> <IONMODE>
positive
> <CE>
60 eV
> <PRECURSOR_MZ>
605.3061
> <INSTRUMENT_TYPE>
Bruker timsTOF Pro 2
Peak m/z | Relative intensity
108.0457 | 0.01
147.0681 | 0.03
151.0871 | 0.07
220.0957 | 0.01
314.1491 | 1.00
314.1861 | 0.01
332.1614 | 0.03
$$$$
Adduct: [2M+Na]+
Formula: C15H21N3O3
Smiles: Cc1nn(C(C)C)cc1C(=O)N1C2CCC1C(C(=O)O)C2
